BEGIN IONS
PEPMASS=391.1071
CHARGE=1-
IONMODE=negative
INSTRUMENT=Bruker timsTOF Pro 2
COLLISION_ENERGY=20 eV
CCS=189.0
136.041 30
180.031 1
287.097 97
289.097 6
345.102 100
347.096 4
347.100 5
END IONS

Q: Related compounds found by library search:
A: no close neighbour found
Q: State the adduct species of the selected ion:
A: [M+HCOO]-
Q: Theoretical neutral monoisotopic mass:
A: 346.1084
Q: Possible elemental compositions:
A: C10H21Cl2FN6O2 (+0.5 ppm), C11H18F4N4O2S (+0.7 ppm), C18H19ClN2O3 (+1.4 ppm), C12H21ClF2N2O5 (-5.2 ppm), C16H16ClFN6 (-5.8 ppm); 89 CHNOPSFCl formulas within 10 ppm
Q: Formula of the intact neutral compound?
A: C18H19ClN2O3
Q: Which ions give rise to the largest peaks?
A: 345.102 C18H18ClN2O3-; 136.041 C7H6NO2-
Q: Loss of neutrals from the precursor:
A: CH2O2 (formic acid from the adduct) to 345.102
Q: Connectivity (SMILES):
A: NC(=O)c1ccc(OCC(=O)NCCCc2ccc(Cl)cc2)cc1
